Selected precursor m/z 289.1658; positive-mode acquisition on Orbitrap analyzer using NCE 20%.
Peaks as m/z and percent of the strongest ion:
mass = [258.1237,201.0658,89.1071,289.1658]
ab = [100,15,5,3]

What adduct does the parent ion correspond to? [M+H]+
Formulas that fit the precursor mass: C15H20N4O2 (-0.4 ppm), C15H28OS2 (+1.3 ppm), C10H20F4N4O (+4.2 ppm); 11 CHNOPSFCl formulas within 5 ppm
Assigned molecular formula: C15H20N4O2
Neutral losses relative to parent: CH5N (methylamine) to 258.1237
Structure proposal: CNCCN(C)C(=O)c1cn[nH]c1-c1ccc(OC)cc1
